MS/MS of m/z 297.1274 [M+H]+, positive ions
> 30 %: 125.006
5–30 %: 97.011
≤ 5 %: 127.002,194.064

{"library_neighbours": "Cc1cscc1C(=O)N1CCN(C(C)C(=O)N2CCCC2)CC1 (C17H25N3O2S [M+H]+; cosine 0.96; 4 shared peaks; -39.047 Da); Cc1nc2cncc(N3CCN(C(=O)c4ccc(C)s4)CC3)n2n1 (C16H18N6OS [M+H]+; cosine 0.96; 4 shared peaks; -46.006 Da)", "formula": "C14H20N2O3S", "precursor_ion": "C14H21N2O3S+", "smiles": "COCCC(=O)N1CCN(C(=O)c2cscc2C)CC1", "instrument": "Bruker timsTOF Pro 2", "collision_energy": "40 eV", "ccs": "169.9"}
